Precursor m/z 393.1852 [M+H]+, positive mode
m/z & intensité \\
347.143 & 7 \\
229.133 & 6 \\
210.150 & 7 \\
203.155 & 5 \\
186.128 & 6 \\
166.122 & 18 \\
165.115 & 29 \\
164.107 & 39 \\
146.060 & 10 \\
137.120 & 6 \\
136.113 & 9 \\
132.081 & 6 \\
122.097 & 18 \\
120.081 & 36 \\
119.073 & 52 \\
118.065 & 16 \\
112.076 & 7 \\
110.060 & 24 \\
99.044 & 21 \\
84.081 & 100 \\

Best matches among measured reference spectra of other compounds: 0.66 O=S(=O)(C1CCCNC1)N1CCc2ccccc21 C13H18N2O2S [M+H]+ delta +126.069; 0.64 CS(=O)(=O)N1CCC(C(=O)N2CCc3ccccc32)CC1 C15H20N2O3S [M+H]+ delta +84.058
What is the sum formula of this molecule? C20H28N2O4S
Label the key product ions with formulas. 165.115 C10H15NO+; 164.107 C10H14NO+; 120.081 C8H10N+; 119.073 C8H9N+; 84.081 C5H10N+
functional_groups: amide, aniline nitrogen, sulfonamide, benzene ring, piperidine
Structural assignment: CCOC1CC(C(=O)N2CCCC(S(=O)(=O)N3CCc4ccccc43)C2)C1
Compound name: 1-{[1-(3-ethoxycyclobutanecarbonyl)piperidin-3-yl]sulfonyl}-2,3-dihydro-1H-indole
MS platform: Bruker timsTOF Pro 2
Which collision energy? 40 eV
Collision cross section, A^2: 189.3
